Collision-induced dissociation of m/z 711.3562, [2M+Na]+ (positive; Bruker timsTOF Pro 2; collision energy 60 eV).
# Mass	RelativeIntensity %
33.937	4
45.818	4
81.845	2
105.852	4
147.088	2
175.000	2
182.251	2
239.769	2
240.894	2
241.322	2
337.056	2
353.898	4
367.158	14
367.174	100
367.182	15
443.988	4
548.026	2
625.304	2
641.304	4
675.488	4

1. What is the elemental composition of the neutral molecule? C18H24N4O3
2. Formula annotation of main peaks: 367.174 C18H24N4NaO3+
3. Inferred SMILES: O(C)C1CC(c2n[nH]c(=O)n2CC)N(Cc2ccc3c(c2)CCO3)C1
